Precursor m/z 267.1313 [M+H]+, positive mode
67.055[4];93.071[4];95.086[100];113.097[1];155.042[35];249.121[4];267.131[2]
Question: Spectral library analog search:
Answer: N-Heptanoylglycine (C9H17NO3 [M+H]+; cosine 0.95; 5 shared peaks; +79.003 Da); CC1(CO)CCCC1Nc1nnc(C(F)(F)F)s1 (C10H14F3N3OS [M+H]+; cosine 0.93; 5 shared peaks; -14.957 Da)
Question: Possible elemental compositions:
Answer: C16H20ClF (+1.0 ppm), C14H16F2N2O (+3.6 ppm), C9H16F6N2 (+8.5 ppm), C13H18N2O4 (-9.9 ppm); 18 CHNOPSFCl formulas within 10 ppm
Question: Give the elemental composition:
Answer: C14H16F2N2O
Question: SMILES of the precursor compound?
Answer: CC1(CO)CCCC1Nc1c(F)cc(C#N)cc1F
Question: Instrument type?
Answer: Bruker timsTOF Pro 2
Question: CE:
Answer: 20 eV
Question: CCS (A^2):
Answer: 160.1
